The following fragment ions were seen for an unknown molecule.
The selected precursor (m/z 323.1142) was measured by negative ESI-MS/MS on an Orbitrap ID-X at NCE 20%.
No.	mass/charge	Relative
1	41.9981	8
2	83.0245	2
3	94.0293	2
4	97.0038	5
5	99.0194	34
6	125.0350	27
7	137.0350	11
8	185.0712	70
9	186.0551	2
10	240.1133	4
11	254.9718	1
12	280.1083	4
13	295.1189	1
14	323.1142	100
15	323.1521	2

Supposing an [M-H]- ion, M works out to 323.1142 + 1.0073 = 324.1215 Da.
The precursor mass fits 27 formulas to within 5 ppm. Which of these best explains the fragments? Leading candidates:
C9H20N6O5S -0.3 ppm, 99%
C11H17N8O2P +0.8 ppm, 99%
C17H16N4O3 -2.4 ppm, 99%
C9H18ClFN8O2 -3.2 ppm, 99%
C10H22ClN6O2P -4.8 ppm, 99%
Parsimony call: C17H16N4O3 (-2.4 ppm, RDBE 12) beats C9H20N6O5S, which covers the fragments equally but needs more heteroatom kinds.
Fragments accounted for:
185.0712 C11H9N2O-, loss of C6H6N2O2
137.0350 C6H5N2O2-, loss of C11H10N2O
125.0350 C5H5N2O2-, loss of C12H10N2O
99.0194 C3H3N2O2-, loss of C14H12N2O
41.9981 CNO-, loss of C16H15N3O2; cyanate
Substructures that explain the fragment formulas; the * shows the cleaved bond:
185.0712 *N(*)C(=O)c1ccc(-n2cccc2)cc1
137.0350 *CC(C*)N1C(=O)CNC1=O
99.0194 *N1C(=O)CNC1=O
Formula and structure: C17H16N4O3; O=C(c1ccc(-n2cccc2)cc1)N1CC(N2C(=O)CNC2=O)C1
